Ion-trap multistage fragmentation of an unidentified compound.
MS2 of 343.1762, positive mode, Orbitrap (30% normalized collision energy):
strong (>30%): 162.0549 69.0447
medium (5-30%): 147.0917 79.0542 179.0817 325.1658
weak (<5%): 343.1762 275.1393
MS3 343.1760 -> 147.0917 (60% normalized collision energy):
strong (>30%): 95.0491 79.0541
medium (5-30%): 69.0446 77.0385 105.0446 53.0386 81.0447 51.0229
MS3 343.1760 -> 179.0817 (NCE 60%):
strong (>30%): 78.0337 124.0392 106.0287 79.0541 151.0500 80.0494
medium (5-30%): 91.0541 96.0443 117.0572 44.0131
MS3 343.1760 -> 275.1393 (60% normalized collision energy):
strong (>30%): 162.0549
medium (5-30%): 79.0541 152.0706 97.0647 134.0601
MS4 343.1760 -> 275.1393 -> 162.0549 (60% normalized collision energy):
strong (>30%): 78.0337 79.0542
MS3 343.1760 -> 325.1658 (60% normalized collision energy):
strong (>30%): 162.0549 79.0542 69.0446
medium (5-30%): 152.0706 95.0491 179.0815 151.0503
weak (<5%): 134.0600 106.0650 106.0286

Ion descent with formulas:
C18H23N4O3+ -(C9H12N2O3)-> C9H11N2+
C18H23N4O3+ -(C9H12N2O)-> C9H11N2O2+
C18H23N4O3+ -(C3H4N2)-> C15H19N2O3+ -(C6H11NO)-> C9H8NO2+
C18H23N4O3+ -(H2O)-> C18H21N4O2+
Adduct: [M+H]+
Formula: C18H22N4O3
Smiles: O=C(NC1CC(Cn2cccn2)CC1O)c1cnc2c(c1)CCCO2
